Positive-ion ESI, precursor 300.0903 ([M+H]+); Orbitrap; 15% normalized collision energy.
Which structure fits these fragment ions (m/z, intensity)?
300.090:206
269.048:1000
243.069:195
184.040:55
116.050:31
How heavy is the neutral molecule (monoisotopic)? 299.0825
Main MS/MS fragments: 269.048 C15H10ClN2O+, 243.069 C14H12ClN2+, 184.040 C8H9ClN2O+
Best-fit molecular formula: C16H14ClN3O
Calc. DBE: 11
Annotation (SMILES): c1(CNc2ccc(Cl)cc2C(=O)NC)ccc(C#N)cc1
